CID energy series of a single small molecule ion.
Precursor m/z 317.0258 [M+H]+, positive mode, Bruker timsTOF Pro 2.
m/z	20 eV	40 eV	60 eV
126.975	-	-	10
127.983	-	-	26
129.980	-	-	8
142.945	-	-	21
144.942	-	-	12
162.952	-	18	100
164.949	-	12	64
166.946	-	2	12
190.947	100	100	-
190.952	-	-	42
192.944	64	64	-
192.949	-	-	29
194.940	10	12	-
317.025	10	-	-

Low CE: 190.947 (C7H2Cl2FO+) most intense. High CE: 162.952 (C6H2Cl2F+) most intense.
Question: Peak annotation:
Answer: 190.947 C7H2Cl2FO+; 162.952 C6H2Cl2F+; 142.945 C6HCl2+; 127.983 C6H2ClF+; 126.975 C6HClF+
Question: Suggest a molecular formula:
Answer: C13H11Cl2FN2O2
Question: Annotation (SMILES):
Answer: Cc1cc(CN(C)C(=O)c2cc(F)c(Cl)cc2Cl)no1
